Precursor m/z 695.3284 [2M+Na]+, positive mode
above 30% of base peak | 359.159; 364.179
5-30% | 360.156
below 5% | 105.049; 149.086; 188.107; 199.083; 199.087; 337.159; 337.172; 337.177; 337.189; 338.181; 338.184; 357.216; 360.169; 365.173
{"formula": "C18H20N6O", "fragments": "359.159 C18H20N6NaO+", "name": "3-[(2R)-1-[4-(3,5-dimethyl-1H-pyrazol-1-yl)benzoyl]pyrrolidin-2-yl]-1H-1,2,4-triazole", "smiles": "Cc1cc(C)n(-c2ccc(C(=O)N3CCCC3c3nc[nH]n3)cc2)n1", "instrument": "Bruker timsTOF Pro 2", "collision_energy": "20/40/60 eV combined", "ccs": "265.1"}
